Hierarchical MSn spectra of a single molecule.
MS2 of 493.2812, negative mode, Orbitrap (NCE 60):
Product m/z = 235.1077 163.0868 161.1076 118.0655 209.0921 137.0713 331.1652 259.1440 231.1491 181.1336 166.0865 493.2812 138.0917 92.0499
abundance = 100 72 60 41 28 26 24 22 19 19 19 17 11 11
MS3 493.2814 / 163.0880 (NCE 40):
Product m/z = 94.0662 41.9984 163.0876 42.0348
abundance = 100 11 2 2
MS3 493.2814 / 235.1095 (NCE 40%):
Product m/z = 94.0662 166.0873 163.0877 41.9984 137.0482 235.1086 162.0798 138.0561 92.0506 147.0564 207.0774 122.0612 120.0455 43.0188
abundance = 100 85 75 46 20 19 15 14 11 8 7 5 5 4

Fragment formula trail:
C28H37N4O4-, minus C19H26N2O3 gives C9H11N2O-
C28H37N4O4-, minus C16H22N2O gives C12H15N2O3-
ADDUCT: [M-H]-
FORMULA: C28H38N4O4
SMILES: N1(C(=O)c2[nH]c(C)c(C(=O)OCC)c2C)CCC(C(C)C(=O)N2CCN(c3ccccc3)CC2)CC1
